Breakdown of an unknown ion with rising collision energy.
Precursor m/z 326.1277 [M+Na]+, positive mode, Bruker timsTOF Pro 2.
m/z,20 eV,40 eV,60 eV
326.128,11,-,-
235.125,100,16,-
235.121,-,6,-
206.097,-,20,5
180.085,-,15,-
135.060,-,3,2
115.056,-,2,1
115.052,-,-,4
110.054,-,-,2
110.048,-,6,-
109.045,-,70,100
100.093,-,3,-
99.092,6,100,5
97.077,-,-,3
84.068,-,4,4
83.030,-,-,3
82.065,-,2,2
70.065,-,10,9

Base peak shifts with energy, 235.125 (C13H16FN2O+) first, then 109.045 (C7H6F+) at the top of the ramp.
Identify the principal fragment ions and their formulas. 235.125 C13H16FN2O+, 109.045 C7H6F+, 99.092 C5H11N2+
What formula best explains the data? C16H18FN3O2
Compound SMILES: O=C(Cc1ccccc1F)N1CCN(Cc2ccon2)CC1
